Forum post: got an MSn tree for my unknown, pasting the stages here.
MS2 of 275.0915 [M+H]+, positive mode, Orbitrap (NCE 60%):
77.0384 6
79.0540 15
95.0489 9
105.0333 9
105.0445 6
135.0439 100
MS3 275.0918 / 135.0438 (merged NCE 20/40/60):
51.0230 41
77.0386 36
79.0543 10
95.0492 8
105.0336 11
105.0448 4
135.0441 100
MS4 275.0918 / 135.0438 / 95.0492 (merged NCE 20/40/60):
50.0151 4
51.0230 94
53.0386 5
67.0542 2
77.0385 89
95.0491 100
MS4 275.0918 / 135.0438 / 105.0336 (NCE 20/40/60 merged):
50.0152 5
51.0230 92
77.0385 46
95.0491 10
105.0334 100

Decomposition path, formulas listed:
C15H15O5+, minus C7H8O3 gives C8H7O2+, minus C2O gives C6H7O+
C15H15O5+, minus C7H8O3 gives C8H7O2+, minus CH2O gives C7H5O+
Q: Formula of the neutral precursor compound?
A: C15H14O5
Q: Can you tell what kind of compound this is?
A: Phenylpropanoids and polyketides / Kavalactones
Q: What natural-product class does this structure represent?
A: Shikimates and Phenylpropanoids > Styrylpyrones > Kavalactones and derivatives
Q: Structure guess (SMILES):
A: c1(OC)cc(CCc2ccc3c(c2)OCO3)oc(=O)c1
Q: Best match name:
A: 6-[2-(1,3-benzodioxol-5-yl)ethyl]-4-methoxypyran-2-one
Q: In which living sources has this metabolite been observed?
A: Polygala sellowiana, Polygala sabulosa and others
